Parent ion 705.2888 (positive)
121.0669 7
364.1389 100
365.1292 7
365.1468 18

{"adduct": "[2M+Na]+", "formula": "C17H19N5O3", "fragments": "364.1389 C17H19N5NaO3+", "smiles": "C1CC1n1c(CNC(=O)c2ccc([N+](=O)[O-])cc2C)nnc1C1CC1", "instrument": "Bruker timsTOF Pro 2", "collision_energy": "40 eV"}
